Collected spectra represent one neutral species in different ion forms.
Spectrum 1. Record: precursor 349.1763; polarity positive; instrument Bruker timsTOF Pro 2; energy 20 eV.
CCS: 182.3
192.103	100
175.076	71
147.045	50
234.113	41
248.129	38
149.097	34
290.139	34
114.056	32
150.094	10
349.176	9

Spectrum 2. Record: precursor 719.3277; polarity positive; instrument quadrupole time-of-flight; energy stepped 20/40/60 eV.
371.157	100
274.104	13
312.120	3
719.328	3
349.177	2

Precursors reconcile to 348.1690 from 349.1763 as [M+H]+, 348.1692 from 719.3277 as [2M+Na]+.
Top-ranked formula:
C18H24N2O5
Main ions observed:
from the [M+H]+ precursor, 248.129 C14H18NO3+; 234.113 C13H16NO3+; 192.103 C11H14NO2+; 175.076 C11H11O2+; 147.045 C9H7O2+
Candidate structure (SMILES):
CCOc1ccccc1C(CC(=O)N1CCCC1C(=O)O)NC(C)=O
